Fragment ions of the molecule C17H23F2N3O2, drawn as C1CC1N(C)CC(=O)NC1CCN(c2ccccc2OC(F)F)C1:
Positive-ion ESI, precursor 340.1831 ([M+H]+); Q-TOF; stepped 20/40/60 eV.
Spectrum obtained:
Intense (> 30 %): [84.0817 269.1470 340.1839]
Moderate (5–30 %): [112.0766 131.1183 170.0603 172.0763 210.0736 212.0884 267.0945]
Faint (≤ 5 %): [86.0970 144.0810 185.0704 225.0847 227.0827 229.1147 235.0883]
